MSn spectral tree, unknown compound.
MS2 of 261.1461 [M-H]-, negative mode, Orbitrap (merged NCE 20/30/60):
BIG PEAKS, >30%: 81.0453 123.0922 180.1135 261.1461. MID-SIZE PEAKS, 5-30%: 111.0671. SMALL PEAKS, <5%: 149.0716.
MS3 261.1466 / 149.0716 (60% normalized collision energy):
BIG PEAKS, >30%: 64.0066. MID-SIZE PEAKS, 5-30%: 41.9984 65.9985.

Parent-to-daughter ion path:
C12H17N6O-, minus C4H8N4 gives C8H9N2O-
formula	C12H18N6O
smiles	Cc1c(C(=O)N(C)Cc2ncn[nH]2)cnn1C(C)C
